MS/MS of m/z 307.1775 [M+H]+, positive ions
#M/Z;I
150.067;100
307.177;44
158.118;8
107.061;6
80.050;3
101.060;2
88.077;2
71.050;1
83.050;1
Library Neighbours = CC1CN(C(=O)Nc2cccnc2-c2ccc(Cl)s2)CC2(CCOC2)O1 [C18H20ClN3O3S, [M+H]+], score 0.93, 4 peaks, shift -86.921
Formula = C15H22N4O3
Fragments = 158.118 C8H16NO2+, 150.067 C7H8N3O+, 107.061 C6H7N2+
Groups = urea, morpholine
Smiles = Cc1cc(NC(=O)N2CC(C)OC3(CCOC3)C2)nnc1C
Instrument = Bruker timsTOF Pro 2
Collision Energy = stepped 20/40/60 eV
Ccs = 175.9
